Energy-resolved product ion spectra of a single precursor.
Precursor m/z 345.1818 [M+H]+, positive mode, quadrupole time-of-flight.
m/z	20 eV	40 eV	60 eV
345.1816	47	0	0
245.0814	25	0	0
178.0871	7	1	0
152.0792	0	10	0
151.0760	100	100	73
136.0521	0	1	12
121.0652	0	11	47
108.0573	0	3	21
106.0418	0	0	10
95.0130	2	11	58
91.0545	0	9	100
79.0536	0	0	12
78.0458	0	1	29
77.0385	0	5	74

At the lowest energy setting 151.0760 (C9H11O2+) is the base peak; at the highest, 91.0545 (C7H7+) is.
Q: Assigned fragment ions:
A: 151.0760 C9H11O2+; 136.0521 C8H8O2+; 121.0652 C8H9O+; 108.0573 C7H8O+; 95.0130 C5H3O2+; 91.0545 C7H7+; 79.0536 C6H7+; 78.0458 C6H6+
Q: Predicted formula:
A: C19H24N2O4
Q: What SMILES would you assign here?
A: COc1cc(CNC2CCN(C(=O)c3ccoc3)CC2)cc(OC)c1
